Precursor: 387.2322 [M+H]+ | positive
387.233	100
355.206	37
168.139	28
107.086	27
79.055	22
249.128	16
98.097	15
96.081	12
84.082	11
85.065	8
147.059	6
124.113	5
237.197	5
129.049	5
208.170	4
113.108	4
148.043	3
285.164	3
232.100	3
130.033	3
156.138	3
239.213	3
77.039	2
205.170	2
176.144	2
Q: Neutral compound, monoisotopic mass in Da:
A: 386.2239
Q: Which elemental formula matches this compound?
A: C19H34N2O4S
Q: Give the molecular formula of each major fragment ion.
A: 355.206 C18H31N2O3S+, 168.139 C10H18NO+, 107.086 C8H11+, 98.097 C6H12N+, 96.081 C6H10N+, 85.065 C5H9O+, 84.082 C5H10N+, 79.055 C6H7+
Q: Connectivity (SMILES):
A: C1(S(=O)(=O)N2CCC(NC3CC4CC(OC)CC4C3)CC2)CCOCC1
Q: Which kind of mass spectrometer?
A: Bruker timsTOF Pro 2
Q: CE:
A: 40 eV
Q: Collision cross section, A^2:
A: 187.2
